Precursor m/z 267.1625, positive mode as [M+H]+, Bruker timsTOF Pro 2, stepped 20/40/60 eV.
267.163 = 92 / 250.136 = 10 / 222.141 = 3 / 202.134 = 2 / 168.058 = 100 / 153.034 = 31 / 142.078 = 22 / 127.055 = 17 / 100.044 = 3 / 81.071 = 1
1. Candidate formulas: C15H23ClN2 (+0.9 ppm), C12H24ClFN2O (-3.4 ppm), C13H19FN4O (+3.5 ppm), C13H27FS2 (+5.3 ppm), C12H23FO5 (+8.5 ppm); 12 CHNOPSFCl formulas within 10 ppm
2. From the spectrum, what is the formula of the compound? C13H19FN4O
3. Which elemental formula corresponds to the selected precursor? C13H20FN4O+
4. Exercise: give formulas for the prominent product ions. 250.136 C13H17FN3O+; 222.141 C12H17FN3+; 142.078 C6H9FN3+
5. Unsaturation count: 6
6. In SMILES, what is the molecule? CCc1ncnc(NC2CCCCC2C(N)=O)c1F
